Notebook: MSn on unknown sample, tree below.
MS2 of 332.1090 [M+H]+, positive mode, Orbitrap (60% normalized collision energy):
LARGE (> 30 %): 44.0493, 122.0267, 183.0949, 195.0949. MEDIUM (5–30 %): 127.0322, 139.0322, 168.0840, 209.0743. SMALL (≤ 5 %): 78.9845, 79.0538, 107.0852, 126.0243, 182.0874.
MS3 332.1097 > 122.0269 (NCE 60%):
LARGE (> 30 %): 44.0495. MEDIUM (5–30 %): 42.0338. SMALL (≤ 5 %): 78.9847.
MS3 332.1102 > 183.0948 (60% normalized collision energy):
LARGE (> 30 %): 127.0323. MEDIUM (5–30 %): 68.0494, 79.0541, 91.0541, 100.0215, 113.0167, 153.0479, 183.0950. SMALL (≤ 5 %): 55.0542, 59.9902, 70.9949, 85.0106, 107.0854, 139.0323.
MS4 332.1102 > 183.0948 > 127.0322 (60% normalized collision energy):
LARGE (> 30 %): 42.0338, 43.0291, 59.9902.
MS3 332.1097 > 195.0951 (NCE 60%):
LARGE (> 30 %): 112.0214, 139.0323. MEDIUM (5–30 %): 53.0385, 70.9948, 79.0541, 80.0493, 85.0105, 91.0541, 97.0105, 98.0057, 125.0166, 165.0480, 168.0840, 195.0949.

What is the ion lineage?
C13H22N3O3S2+ -(C10H14N2OS)-> C3H8NO2S+
C13H22N3O3S2+ -(C4H7NO3S)-> C9H15N2S+ -(C4H8)-> C5H7N2S+
C13H22N3O3S2+ -(C3H7NO3S)-> C10H15N2S+
- Identify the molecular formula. C13H21N3O3S2
- Structure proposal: CCC1CCc2nc(NC(=O)CN(C)S(C)(=O)=O)sc2C1
